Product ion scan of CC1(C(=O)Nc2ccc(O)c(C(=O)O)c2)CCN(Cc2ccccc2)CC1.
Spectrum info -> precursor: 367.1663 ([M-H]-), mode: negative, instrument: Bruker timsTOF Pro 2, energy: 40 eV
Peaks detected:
107.0379;296 <C6H5NO->, 134.0250;166 <C7H4NO2->, 323.1771;1000 <C20H23N2O2->, 367.1670;35 <C21H23N2O4->
Collision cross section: 201.3
